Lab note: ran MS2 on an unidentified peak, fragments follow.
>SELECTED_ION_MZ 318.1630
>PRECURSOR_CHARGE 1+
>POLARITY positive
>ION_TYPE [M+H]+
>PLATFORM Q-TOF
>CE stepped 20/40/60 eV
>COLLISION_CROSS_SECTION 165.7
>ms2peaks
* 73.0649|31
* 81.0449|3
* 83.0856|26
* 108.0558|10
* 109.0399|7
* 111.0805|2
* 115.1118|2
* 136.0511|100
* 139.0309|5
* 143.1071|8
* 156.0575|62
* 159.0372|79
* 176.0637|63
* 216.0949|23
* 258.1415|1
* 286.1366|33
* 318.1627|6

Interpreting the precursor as [M+H]+ gives M = 318.1630 - 1.0073, i.e. 317.1557 Da.
Only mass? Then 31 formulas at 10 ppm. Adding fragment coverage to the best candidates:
C15H25FNO3P +0.4 ppm, 100%
C14H21F2N3O3 +2.0 ppm, 100%
C18H24NO2P +4.0 ppm, 100%
C14H24FN3O2S -5.1 ppm, 100%
C17H20FN3O2 +5.6 ppm, 100%
Coverage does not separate C14H21F2N3O3 from C18H24NO2P; the formula is C14H21F2N3O3 (+2.0 ppm, RDBE 5).
The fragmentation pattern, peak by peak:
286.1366 C13H18F2N3O2+, loss of methanol (CH4O)
216.0949 C9H12F2N3O+, loss of C5H10O2
176.0637 C6H8F2N3O+, loss of C8H14O2
159.0372 C6H5F2N2O+, loss of C8H17NO2
108.0558 C5H6N3+, loss of C9H16F2O3
83.0856 C6H11+, loss of C8H11F2N3O3
73.0649 C4H9O+, loss of C10H13F2N3O2
Record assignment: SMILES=COC(=O)C(C)(C)C(C)(C)NC(=O)c1cnn(C)c1C(F)F; formula=C14H21F2N3O3
